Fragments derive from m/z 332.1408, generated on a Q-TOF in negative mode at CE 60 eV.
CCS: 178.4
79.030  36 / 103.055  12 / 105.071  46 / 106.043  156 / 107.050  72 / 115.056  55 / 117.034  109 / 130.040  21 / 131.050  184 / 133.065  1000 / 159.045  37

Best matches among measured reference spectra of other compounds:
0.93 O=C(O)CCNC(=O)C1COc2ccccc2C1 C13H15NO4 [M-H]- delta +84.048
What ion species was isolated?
[M-H]-
Based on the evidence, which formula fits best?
C20H19N3O2
Which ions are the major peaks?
133.065 C9H9O-; 131.050 C9H7O-; 106.043 C5H4N3-
DBE:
13
Present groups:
amide; benzene ring; pyrazole
In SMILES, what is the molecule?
Cc1cnn(-c2ccccc2)c1NC(=O)C1CCOc2ccccc21
